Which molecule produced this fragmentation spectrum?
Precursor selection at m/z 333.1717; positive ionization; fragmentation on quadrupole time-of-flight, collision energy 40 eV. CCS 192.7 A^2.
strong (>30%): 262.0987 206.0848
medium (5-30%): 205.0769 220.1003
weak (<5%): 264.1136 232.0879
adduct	[M+H]+
formula	C20H20N4O
smiles	CN(C)C1CN(C(=O)c2cc(-c3ccncc3)nc3ccccc23)C1
